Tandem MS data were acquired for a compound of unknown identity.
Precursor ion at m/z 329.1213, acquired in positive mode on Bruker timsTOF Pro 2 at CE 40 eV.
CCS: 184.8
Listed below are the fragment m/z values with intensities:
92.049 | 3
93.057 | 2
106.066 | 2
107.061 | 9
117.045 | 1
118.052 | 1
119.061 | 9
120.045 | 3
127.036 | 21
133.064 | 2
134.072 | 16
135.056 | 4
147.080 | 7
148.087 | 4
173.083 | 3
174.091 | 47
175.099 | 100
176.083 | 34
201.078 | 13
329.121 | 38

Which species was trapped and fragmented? [M+H]+
Which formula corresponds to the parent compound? C17H14F2N4O
Total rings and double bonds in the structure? 12
SMILES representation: c1(-c2ccc(NC(=O)Cc3ccc(F)c(F)c3)cc2)nc(C)n[nH]1
